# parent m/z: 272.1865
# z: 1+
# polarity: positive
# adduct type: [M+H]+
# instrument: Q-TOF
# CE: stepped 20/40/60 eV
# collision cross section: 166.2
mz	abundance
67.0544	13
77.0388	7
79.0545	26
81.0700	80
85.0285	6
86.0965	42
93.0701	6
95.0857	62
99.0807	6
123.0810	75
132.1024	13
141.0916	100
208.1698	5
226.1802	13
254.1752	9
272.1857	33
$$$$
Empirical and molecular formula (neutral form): C14H25NO4. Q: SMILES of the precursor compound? CC1CCC(CCC(=O)NC(C(=O)O)C(C)(C)C)O1.
